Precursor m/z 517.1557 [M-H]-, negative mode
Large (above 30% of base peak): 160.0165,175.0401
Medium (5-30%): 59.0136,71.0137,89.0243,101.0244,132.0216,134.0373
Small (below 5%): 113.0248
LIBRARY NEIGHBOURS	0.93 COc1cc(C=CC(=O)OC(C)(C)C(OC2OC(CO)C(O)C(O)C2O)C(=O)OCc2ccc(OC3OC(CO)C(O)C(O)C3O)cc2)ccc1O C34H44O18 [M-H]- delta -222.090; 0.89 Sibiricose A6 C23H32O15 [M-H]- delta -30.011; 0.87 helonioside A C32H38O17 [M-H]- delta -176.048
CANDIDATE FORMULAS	C20H31F4N2O5PS (+0.5 ppm), C22H30O14 (-1.1 ppm), C16H35Cl2F3N6OS2 (-2.5 ppm); 247 CHNOPSFCl formulas within 5 ppm
FORMULA	C22H30O14
PRECURSOR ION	C22H29O14-
FRAGMENTS	175.0401 C10H7O3-, 160.0165 C9H4O3-, 134.0373 C8H6O2-, 132.0216 C8H4O2-, 101.0244 C4H5O3-, 89.0243 C3H5O3-, 71.0137 C3H3O2-, 59.0136 C2H3O2-
DIAGNOSTIC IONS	113.0248 = hexuronic-acid or hexose ring fragment; 59.0136 = acetate or sugar cross-ring ion
CLASS	Hydroxycinnamic acids and derivatives
NP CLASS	Shikimates and Phenylpropanoids / Phenylpropanoids (C6-C3)
GROUPS	ester, phenol, alcohol, methoxy, glycoside, benzene ring
SMILES	COc1cc(C=CC(=O)OC2C(O)C(CO)OC2(CO)OC2OC(CO)C(O)C(O)C2O)ccc1O
NAME	Sibiricose A5
REPORTED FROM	Polygala tenuifolia, Polygala sibirica and 1 more
INSTRUMENT	Orbitrap ID-X
COLLISION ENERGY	NCE 60
